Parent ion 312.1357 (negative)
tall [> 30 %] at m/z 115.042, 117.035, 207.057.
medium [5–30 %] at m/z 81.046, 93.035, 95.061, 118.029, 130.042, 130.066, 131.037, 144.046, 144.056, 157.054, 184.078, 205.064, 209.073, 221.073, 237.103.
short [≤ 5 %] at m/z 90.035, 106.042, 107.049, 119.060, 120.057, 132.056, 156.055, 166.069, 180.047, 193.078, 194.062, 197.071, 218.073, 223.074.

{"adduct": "[M-H]-", "candidate_formulas": "C17H19N3O3 (+1.1 ppm), C13H23F3NO2P (+3.6 ppm), C15H16FN7 (-6.9 ppm), C13H15N9O (+9.6 ppm); 35 CHNOPSFCl formulas within 10 ppm", "formula": "C17H19N3O3", "precursor_ion": "C17H18N3O3-", "fragments": "237.103 C15H13N2O-; 221.073 C14H9N2O-; 184.078 C12H10NO-; 157.054 C10H7NO-; 144.046 C9H6NO-; 117.035 C8H5O-; 95.061 C5H7N2-; 81.046 C4H5N2-", "smiles": "CCn1cc(CN(C)Cc2c(C(=O)O)oc3ccccc23)cn1", "instrument": "Bruker timsTOF Pro 2", "collision_energy": "60 eV", "ccs": "175.5"}
